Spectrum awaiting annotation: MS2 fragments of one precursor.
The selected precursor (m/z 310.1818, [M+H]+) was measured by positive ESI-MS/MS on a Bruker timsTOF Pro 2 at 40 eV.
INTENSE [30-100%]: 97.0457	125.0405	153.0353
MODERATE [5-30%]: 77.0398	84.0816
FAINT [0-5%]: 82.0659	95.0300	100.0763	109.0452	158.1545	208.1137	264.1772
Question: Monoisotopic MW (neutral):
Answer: 309.1740
Question: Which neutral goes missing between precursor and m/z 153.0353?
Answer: C9H19NO
Question: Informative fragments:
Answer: 109.0452 = fluorobenzyl, 84.0816 = tetrahydropyridinium (piperidine type)
Question: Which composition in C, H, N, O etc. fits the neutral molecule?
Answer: C17H24FNO3
Question: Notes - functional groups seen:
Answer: carboxylic acid; tertiary amine; benzene ring; piperidine; aryl fluoride
Question: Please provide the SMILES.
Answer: CC(C)COC1CCN(C(C(=O)O)c2ccc(F)cc2)CC1
Question: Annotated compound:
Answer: 2-(4-fluorophenyl)-2-[4-(2-methylpropoxy)piperidin-1-yl]acetic acid
